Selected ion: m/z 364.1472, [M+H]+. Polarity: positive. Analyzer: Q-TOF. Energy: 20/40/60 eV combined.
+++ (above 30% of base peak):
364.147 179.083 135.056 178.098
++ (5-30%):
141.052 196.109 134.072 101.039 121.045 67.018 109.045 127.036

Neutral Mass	363.1394
Formula	C18H19F2N3O3
Precursor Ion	C18H20F2N3O3+
Diagnostic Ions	109.045 = fluorobenzyl
Groups	amide, benzene ring, pyrazole, aryl fluoride
Smiles	CC1Cc2c(C(=O)NC3(c4c(F)cccc4F)COC3)n[nH]c2C(C)O1
Name	rac-(5R,7S)-N-[3-(2,6-difluorophenyl)oxetan-3-yl]-5,7-dimethyl-1H,4H,5H,7H-pyrano[3,4-c]pyrazole-3-carboxamide
